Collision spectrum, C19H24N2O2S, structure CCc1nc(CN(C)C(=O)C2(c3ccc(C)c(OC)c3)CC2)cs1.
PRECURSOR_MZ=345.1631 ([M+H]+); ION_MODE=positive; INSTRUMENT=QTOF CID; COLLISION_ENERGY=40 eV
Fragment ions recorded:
161.0967; 1000 "C11H13O+" | 105.0703; 375 "C8H9+" | 146.0730; 352 "C10H10O+" | 126.0376; 300 "C6H8NS+" | 131.0860; 141 "C10H11+" | 91.0546; 89 "C7H7+" | 129.0702; 75 "C10H9+" | 70.9952; 73 | 133.1019; 71 "C10H13+" | 121.0654; 61 "C8H9O+" | 286.1268; 49 | 130.0776; 45 "C10H10+" | 131.0494; 45 "C9H7O+" | 128.0622; 38 "C10H8+" | 133.0651; 32 "C9H9O+" | 271.1027; 28 "C16H17NOS+" | 159.0808; 26 "C11H11O+" | 116.0619; 26 "C9H8+" | 119.0496; 25 "C8H7O+" | 173.0964; 25 "C12H13O+"
